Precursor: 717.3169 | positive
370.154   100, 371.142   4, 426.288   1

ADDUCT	[2M+Na]+
FORMULA	C21H21N3O2
FRAGMENTS	370.154 C21H21N3NaO2+
INSTRUMENT	Bruker timsTOF Pro 2
COLLISION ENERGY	40 eV
CCS	271.5
